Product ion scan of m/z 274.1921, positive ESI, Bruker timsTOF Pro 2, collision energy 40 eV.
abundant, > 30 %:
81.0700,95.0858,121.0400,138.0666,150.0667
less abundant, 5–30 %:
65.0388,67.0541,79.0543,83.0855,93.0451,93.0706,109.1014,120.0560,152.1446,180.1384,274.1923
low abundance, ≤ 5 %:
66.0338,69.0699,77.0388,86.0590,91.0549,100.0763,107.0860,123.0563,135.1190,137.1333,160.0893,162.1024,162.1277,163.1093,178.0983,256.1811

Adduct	[M+H]+
Formula	C16H23N3O
Smiles	Cc1ccc(C(=O)N2CCCC3(CCCCC3)C2)nn1
